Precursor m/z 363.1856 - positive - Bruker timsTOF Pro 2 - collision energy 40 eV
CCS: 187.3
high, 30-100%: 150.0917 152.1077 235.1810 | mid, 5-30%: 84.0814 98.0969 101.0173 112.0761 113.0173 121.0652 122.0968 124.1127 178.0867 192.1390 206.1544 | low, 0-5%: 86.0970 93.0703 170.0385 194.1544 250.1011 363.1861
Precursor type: [M+H]+
Mass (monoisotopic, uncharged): 362.1776
Empirical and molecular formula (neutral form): C18H26N4O2S
Major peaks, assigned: 235.1810 C14H23N2O+; 206.1544 C13H20NO+; 192.1390 C12H18NO+; 152.1077 C9H14NO+; 150.0917 C9H12NO+; 112.0761 C6H10NO+; 98.0969 C6H12N+; 84.0814 C5H10N+
Diagnostic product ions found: 84.0814 = tetrahydropyridinium (piperidine type)
Predicted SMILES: O=C(CN1CCC2(CC1)CC2C(=O)N1CCCCC1)Nc1nccs1
Identify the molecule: 2-[1-(piperidine-1-carbonyl)-6-azaspiro[2.5]octan-6-yl]-N-(1,3-thiazol-2-yl)acetamide
